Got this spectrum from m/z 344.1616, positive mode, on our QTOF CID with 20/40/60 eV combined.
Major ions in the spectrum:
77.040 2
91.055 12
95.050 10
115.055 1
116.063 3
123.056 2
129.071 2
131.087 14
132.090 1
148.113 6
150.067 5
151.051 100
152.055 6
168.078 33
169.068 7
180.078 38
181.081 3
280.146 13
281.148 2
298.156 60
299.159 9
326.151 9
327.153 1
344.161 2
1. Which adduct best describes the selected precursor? [M+H]+
2. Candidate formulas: C9H23FN7O4P (+2.9 ppm), C18H21N3O4 (+3.3 ppm), C9H26N7O3PS (-3.6 ppm), C15H23ClFN5O (-9.3 ppm); 50 CHNOPSFCl formulas within 10 ppm
3. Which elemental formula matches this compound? C18H21N3O4
4. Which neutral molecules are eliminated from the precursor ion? CH2O2 (formic acid (or H2O + CO)) to 298.156
5. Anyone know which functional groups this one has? carboxylic acid; amide; benzene ring
6. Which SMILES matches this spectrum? CCC(CNC(=O)c1c(C)c(C)n[nH]c1=O)(C(=O)O)c1ccccc1
7. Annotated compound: 2-{[(5,6-dimethyl-3-oxo-2,3-dihydropyridazin-4-yl)formamido]methyl}-2-phenylbutanoic acid
